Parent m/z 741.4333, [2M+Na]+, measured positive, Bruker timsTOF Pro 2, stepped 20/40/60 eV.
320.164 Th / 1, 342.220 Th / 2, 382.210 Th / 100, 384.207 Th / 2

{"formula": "C20H29N3O3", "fragments": "382.210 C20H29N3NaO3+"}
